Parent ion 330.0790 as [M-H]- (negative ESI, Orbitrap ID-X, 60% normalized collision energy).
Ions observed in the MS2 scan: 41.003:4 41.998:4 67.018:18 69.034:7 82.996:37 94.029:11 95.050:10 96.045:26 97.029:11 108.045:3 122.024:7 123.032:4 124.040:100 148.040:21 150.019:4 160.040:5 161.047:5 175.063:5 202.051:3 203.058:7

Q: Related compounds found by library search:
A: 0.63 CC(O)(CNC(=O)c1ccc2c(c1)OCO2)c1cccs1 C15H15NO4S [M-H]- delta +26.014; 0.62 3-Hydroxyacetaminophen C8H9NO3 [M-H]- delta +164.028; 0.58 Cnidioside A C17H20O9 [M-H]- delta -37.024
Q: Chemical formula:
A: C17H17NO4S
Q: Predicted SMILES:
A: Cc1cc(C(=O)NCC(O)(c2ccoc2)c2cccs2)c(C)o1
